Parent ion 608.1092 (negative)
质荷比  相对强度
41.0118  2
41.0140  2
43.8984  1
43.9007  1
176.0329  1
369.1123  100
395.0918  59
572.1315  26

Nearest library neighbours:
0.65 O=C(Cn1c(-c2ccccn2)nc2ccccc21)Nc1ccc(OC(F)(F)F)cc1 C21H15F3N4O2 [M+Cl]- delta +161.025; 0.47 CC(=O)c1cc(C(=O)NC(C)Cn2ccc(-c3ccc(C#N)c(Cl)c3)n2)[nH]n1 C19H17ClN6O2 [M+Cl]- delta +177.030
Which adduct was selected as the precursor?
[M+Cl]-
Formula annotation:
C25H22F3N7O4S
Class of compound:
Organonitrogen compounds / Amines
Proposed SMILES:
CN(c1ccc(NC(=O)Nc2ccc(OC(F)(F)F)cc2)cc1)c1ccnc(Nc2cccc(S(N)(=O)=O)c2)n1
Instrument:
Orbitrap ID-X
Energy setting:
NCE 20%
